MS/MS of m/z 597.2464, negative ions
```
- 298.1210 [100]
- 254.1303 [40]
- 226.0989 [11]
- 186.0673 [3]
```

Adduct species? [2M-H]-. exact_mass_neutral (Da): 299.1270. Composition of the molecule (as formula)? C16H17N3O3. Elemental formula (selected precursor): C32H33N6O6-. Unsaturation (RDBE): 10. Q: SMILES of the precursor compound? O=C(O)c1cccc(C(=O)Nc2ccnn2CC2CCC2)c1. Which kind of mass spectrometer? Bruker timsTOF Pro 2. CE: stepped 20/40/60 eV. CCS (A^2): 240.1.
